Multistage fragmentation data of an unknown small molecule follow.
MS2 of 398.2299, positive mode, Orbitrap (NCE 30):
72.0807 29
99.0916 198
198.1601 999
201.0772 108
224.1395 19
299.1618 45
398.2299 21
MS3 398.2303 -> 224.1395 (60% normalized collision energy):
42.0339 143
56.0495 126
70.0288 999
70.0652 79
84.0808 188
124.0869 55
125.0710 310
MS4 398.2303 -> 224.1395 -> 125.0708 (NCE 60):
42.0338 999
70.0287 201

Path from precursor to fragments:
C20H28N7O2+ -(C9H10N4)-> C11H18N3O2+ -(C5H9NO)-> C6H9N2O+
Which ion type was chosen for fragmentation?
[M+H]+
Neutral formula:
C20H27N7O2
What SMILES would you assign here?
O=C(CN1CCN(C(=O)NCc2cccnc2-n2ccnc2)CC1)N1CCCC1
